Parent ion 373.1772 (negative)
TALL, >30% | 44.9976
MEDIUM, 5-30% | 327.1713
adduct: [M+HCOO]-
formula: C19H24N2O3
smiles: Cc1noc(C)c1CC(=O)NCC1(c2ccccc2)CCOCC1
instrument: Orbitrap ID-X
collision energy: 15% (normalized)
